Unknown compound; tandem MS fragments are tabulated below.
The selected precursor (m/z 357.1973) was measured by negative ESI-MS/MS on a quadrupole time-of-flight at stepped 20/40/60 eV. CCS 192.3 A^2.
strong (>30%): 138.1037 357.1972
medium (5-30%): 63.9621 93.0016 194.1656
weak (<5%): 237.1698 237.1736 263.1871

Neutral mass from [M-H]-: 357.1973 + 1.0073 = 358.2046 Da.
10 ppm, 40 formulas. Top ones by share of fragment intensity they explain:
C16H28ClFN6 -0.6 ppm, 97%
C14H24F2N8O +1.3 ppm, 97%
C16H30N4O3S +2.0 ppm, 100%
C10H31N8O2PS +4.9 ppm, 100%
Equal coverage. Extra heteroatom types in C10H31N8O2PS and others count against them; C16H30N4O3S stands (+2.0 ppm, RDBE 4).
Main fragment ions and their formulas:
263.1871 C14H23N4O-, loss of C2H6O2S
194.1656 C11H20N3-, loss of C5H9NO3S
138.1037 C7H12N3-, loss of C9H17NO3S
93.0016 C2H5O2S-, loss of C14H24N4O
63.9621 O2S-, loss of C16H29N4O
Fragments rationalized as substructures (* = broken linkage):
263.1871 *CCNC(=O)Nc1cc(C(C)(C)C)nn1C(C)(C)C
194.1656 *Nc1cc(C(C)(C)C)nn1C(C)(C)C
93.0016 *S(=O)(=O)CC
Our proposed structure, CCS(=O)(=O)CCNC(=O)Nc1cc(C(C)(C)C)nn1C(C)(C)C, matches the formula C16H30N4O3S.
